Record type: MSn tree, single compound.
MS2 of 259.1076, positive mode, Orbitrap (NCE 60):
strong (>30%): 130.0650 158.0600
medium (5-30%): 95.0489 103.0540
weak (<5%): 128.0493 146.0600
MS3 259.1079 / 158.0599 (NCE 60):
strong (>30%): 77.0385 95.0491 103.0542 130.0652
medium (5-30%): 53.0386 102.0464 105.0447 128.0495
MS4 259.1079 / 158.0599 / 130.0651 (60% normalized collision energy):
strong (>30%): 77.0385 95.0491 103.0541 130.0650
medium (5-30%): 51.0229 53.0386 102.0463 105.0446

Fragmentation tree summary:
C14H15N2O3+, minus C4H7NO2 gives C10H8NO+, minus CO gives C9H8N+
Which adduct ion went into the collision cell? [M+H]+
Which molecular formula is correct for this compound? C14H14N2O3
Best-matching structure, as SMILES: Cn1cc(C(=O)NC2(C(=O)O)CC2)c2ccccc21
